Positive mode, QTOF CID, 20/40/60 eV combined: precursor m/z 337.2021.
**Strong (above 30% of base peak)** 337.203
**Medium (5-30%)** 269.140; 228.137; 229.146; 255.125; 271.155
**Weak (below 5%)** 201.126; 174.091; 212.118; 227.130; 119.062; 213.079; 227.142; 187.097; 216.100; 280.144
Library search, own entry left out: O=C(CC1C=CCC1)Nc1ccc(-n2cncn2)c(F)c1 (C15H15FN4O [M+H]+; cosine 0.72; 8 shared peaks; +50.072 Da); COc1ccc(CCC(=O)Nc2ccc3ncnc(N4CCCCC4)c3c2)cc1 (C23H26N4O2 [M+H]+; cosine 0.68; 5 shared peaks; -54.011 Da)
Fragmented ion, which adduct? [M+H]+
Formulas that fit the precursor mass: C16H29FO6 (0.0 ppm), C20H24N4O (-0.6 ppm), C18H29N2O2P (-5.5 ppm), C15H30FN2O3P (-8.9 ppm); 24 CHNOPSFCl formulas within 10 ppm
Formula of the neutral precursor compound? C20H24N4O
Precursor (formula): C20H25N4O+
Chemical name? 2-(cyclopent-2-en-1-yl)-N-(3-{5H,6H,7H,8H,9H-[1,2,4]triazolo[4,3-a]azepin-3-yl}phenyl)acetamide
Predicted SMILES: O=C(CC1C=CCC1)Nc1cccc(-c2nnc3n2CCCCC3)c1
